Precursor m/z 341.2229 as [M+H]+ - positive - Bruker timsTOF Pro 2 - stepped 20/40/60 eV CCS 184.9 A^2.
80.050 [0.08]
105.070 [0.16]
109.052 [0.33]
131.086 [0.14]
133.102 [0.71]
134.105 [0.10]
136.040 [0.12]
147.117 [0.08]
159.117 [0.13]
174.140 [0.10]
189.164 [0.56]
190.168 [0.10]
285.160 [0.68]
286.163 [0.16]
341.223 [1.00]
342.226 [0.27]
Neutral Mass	340.2151
Formula	C21H28N2O2
Precursor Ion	C21H29N2O2+
Fragments	285.160 C17H21N2O2+, 189.164 C14H21+, 133.102 C10H13+
Smiles	c1(=O)cc(C(=O)NCCc2c(C)cc(C(C)(C)C)cc2C)ccn1C
